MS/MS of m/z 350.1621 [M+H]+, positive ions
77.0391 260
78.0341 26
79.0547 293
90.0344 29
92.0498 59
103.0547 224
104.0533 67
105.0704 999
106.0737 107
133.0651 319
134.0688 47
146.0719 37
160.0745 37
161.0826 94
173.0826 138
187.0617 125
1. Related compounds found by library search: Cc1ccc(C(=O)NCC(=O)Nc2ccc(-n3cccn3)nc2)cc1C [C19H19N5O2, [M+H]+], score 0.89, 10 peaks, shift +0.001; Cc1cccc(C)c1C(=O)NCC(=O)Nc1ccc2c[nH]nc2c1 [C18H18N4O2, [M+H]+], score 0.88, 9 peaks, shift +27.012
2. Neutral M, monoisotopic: 349.1539
3. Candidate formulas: C12H25F2NO8 (0.0 ppm), C15H28Cl2F3N (-0.8 ppm), C19H19N5O2 (+2.7 ppm), C24H19N3 (-8.8 ppm), C11H26ClF2N5OS (+9.6 ppm); 53 CHNOPSFCl formulas within 10 ppm
4. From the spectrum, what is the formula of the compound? C19H19N5O2
5. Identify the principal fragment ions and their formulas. 133.0651 C9H9O+; 105.0704 C8H9+; 79.0547 C6H7+
6. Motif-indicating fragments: 77.0391 = phenyl
7. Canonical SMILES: Cc1cc(C)cc(C(=O)NCC(=O)Nc2cccc(-n3cnnc3)c2)c1
8. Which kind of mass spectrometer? Bruker timsTOF Pro 2
9. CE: 60 eV
10. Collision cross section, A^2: 201.9
